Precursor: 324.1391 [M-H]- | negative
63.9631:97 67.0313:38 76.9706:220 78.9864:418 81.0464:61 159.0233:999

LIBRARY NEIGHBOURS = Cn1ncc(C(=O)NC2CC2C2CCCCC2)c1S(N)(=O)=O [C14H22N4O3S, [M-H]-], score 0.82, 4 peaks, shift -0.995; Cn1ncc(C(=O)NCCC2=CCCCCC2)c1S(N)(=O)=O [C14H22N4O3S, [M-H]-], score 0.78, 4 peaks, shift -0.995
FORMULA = C15H23N3O3S
FRAGMENTS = 159.0233 C5H7N2O2S-, 78.9864 CH3O2S-, 76.9706 CHO2S-
GROUPS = amide; sulfone; imidazole
SMILES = CC(NC(=O)CS(=O)(=O)c1nccn1C)C1CC2CCC1C2
INSTRUMENT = Bruker timsTOF Pro 2
COLLISION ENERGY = 40 eV
CCS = 176.9
